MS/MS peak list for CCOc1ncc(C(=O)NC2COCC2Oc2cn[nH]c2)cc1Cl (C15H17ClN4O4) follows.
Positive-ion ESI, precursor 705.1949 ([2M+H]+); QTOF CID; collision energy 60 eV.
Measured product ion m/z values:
325.0702; 10 / 184.0171; 100 / 155.9857; 31 / 150.1040; 5
CCS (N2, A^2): 248.3
